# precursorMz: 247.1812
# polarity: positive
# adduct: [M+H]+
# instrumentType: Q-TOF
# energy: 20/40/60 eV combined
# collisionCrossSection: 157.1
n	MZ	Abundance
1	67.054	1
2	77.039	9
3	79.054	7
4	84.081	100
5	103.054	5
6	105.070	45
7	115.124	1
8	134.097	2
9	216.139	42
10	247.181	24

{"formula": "C15H22N2O", "smiles": "CNC1CCCN(C(=O)Cc2ccc(C)cc2)C1"}
